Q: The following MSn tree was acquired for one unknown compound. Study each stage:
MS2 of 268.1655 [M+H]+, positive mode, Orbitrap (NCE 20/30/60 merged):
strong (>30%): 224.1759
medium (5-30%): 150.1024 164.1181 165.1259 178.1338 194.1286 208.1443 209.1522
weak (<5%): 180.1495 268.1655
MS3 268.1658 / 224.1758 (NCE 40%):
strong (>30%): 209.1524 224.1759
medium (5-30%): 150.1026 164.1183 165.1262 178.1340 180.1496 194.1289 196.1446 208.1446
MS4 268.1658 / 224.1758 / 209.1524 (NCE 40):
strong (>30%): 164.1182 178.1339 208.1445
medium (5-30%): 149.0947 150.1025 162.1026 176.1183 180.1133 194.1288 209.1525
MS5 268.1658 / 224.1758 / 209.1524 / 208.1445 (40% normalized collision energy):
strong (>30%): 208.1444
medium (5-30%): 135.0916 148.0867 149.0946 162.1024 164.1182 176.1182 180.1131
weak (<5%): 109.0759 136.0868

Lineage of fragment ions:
C13H22N3O3+, minus CO2 gives C12H22N3O+, minus CH3 gives C11H19N3O+, minus H gives C11H18N3O+
formula: C13H21N3O3
smiles: CCN(CCO)c1cc(C(C)(C)C)nc(C(=O)O)n1
